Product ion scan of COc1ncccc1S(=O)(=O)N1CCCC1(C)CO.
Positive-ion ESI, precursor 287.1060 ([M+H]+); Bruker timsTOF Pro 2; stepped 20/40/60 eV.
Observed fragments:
78.0345:956 80.0500:170 81.0703:116 82.0654:112 96.0814:117 97.0889:421 99.0809:300 108.0447:154 172.0068:673 201.0333:658 269.0960:999 287.1062:250
CCS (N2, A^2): 154.3
